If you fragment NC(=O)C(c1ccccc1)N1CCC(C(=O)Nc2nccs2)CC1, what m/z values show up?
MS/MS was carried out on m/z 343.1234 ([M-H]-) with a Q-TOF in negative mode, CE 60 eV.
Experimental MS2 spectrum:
65.013:3 71.992:5 95.026:6 97.993:40 99.002:54 133.066:2 137.072:2 150.067:41 151.075:4 152.083:5 164.083:5 208.055:2 240.116:3 242.129:100
